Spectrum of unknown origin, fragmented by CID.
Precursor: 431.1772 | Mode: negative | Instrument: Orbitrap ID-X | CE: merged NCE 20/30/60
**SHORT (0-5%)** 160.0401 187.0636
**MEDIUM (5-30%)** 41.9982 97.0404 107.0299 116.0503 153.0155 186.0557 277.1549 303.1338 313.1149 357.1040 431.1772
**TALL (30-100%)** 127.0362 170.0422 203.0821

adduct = [M-H]-
formula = C23H26F2N2O4
smiles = CC(NC(=O)Cc1cc(F)cc(F)c1)C(=O)NC(C(=O)OC(C)(C)C)c1ccccc1
name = dapt
